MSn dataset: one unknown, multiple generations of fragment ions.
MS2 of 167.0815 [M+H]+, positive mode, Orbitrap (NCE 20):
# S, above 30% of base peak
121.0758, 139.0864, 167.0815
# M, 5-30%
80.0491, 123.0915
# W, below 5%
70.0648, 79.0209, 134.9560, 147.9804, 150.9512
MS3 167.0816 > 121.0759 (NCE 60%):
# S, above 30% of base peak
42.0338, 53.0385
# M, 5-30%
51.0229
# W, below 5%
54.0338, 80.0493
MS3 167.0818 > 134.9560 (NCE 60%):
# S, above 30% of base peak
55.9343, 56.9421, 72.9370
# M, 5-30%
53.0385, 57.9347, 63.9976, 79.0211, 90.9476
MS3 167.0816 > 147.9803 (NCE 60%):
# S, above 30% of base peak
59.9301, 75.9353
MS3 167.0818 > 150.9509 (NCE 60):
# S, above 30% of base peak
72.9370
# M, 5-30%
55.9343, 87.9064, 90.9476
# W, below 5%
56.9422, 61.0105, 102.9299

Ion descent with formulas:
C8H11N2O2+ -(CH2O2)-> C7H9N2+
- Molecular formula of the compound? C8H10N2O2
- Structure, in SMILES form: Cc1nc(C)c(C(=O)O)nc1C
